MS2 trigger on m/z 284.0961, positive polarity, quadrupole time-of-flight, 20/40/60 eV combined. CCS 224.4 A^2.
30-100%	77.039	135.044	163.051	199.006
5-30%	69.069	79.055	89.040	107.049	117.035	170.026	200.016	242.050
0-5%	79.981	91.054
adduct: [M+H]+
neutral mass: 283.0878
fragments: 199.006 C8H7O4S+; 135.044 C8H7O2+; 77.039 C6H5+
formula: C13H17NO4S
groups: carboxylic acid, sulfonamide, benzene ring
name: 2-{3-[(pent-4-en-2-yl)sulfamoyl]phenyl}acetic acid
smiles: CC(CC=C)NS(=O)(=O)c1cccc(CC(=O)O)c1
